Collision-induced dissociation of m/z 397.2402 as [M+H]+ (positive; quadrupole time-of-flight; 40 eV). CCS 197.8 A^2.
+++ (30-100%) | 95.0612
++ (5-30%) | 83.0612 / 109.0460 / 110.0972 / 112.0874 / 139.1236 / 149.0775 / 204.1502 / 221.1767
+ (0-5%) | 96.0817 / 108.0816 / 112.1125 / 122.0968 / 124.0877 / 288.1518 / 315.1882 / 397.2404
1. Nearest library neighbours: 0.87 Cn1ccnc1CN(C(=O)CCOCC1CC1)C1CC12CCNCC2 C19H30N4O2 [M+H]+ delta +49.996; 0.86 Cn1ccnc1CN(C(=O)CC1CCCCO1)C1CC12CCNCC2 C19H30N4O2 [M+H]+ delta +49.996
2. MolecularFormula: C23H29FN4O
3. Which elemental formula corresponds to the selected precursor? C23H30FN4O+
4. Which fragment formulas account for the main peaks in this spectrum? 149.0775 C10H10F+, 139.1236 C8H15N2+, 110.0972 C7H12N+
5. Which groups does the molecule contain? amide; secondary amine; benzene ring; piperidine; imidazole; aryl fluoride
6. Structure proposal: Cn1ccnc1CN(C(=O)C1CC(c2ccc(F)cc2)C1)C1CC12CCNCC2
